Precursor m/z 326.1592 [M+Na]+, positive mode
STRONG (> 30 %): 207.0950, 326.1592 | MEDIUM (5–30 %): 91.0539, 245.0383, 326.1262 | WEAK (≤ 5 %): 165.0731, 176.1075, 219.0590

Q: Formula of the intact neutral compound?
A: C15H21N5O2
Q: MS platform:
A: Orbitrap ID-X
Q: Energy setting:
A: 20% (normalized)
